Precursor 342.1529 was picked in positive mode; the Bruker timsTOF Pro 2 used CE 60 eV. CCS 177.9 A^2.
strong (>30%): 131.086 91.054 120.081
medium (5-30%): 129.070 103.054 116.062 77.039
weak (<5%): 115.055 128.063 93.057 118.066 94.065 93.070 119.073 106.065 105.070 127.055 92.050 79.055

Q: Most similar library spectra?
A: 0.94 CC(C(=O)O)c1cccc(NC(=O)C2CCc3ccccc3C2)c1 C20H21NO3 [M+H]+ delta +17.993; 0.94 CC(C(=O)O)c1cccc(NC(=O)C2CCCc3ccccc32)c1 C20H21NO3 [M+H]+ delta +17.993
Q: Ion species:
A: [M+H]+
Q: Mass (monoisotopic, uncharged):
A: 341.1449
Q: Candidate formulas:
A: C11H25FN5O2PS (+1.6 ppm), C20H23NO2S (+2.0 ppm), C13H24FNO8 (-8.7 ppm); 49 CHNOPSFCl formulas within 10 ppm
Q: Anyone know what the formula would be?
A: C20H23NO2S
Q: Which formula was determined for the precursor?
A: C20H24NO2S+
Q: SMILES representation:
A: c1ccc2c(c1)CCCC2C(=O)Nc1cccc(CS(C)=O)c1C
Q: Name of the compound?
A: N-[3-(methanesulfinylmethyl)-2-methylphenyl]-1,2,3,4-tetrahydronaphthalene-1-carboxamide
